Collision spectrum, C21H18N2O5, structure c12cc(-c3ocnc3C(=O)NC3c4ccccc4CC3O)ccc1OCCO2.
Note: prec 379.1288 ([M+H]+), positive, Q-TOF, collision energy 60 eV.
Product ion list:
> 30 %: 202.051 [C11H8NO3+], 174.056 [C10H8NO2+], 163.040, 147.045 [C9H7O2+], 133.065 [C9H9O+], 105.070 [C8H9+] | 5–30 %: 230.046 [C12H8NO4+], 148.042
Ion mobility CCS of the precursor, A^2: 186.3
